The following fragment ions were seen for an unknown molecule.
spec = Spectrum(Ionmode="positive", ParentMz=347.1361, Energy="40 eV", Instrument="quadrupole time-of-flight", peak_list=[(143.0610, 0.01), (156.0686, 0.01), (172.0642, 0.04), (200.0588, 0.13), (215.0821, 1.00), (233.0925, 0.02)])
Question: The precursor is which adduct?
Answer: [M+H]+
Question: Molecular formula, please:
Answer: C16H18N4O5
Question: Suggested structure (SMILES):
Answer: COc1ccc(C)cc1-n1ccc(C(=O)NCC(=O)NCC(=O)O)n1
Question: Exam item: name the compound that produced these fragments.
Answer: 2-(2-{[1-(2-methoxy-5-methylphenyl)-1H-pyrazol-3-yl]formamido}acetamido)acetic acid
